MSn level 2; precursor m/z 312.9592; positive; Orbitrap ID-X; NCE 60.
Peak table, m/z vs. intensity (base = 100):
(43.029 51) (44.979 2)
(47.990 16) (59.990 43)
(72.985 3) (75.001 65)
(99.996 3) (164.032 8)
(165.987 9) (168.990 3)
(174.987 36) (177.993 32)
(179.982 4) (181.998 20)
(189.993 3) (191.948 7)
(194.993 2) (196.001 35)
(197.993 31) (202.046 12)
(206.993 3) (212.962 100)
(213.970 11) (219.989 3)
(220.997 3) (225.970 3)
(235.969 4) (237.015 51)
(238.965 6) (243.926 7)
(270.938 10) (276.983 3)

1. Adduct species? [M+H]+
2. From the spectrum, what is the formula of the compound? C8H4ClF3N4S2
3. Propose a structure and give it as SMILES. c1(Sc2nnc(N)s2)ncc(C(F)(F)F)cc1Cl
